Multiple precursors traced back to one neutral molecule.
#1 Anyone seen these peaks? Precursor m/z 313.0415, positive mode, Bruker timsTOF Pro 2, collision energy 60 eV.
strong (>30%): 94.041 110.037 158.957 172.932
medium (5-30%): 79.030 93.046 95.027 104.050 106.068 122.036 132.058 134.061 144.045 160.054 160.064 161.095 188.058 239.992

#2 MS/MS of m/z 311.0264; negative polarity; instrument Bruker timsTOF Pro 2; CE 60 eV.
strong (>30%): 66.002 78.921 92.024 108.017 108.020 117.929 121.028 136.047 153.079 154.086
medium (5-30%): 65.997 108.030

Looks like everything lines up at 312.0342 from 313.0415 as [M+H]+, 312.0337 from 311.0264 as [M-H]- neutral.
- Molecular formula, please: C10H13BrN6O
- Major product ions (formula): from the [M+H]+ precursor, 188.058 C8H6N5O+; 158.957 C4H4BrN2+; 122.036 C5H4N3O+; 110.037 C4H4N3O+; 94.041 C4H4N3+
- What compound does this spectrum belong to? 5-{[(4-bromo-1H-pyrazol-5-yl)methyl]amino}-N,N-dimethyl-1H-pyrazole-4-carboxamide
- Resolved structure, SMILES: CN(C)C(=O)c1cn[nH]c1NCc1[nH]ncc1Br
